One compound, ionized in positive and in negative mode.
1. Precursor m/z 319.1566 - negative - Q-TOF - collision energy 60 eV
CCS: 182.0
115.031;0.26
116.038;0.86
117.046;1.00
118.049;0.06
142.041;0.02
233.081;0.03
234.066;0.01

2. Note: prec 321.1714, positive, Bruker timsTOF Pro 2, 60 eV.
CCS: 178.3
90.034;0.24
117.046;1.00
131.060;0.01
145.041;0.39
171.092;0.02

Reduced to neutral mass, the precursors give 320.1639 from 319.1566 as [M-H]-, 320.1641 from 321.1714 as [M+H]+.
- Give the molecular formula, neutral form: C19H20N4O
- Give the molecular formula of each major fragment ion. from the [M-H]- precursor, 117.046 C7H5N2-, 116.038 C7H4N2-, 115.031 C7H3N2-
- Connectivity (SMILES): O=C(Nc1ccccc1N1CCCCC1)c1ccc2[nH]cnc2c1
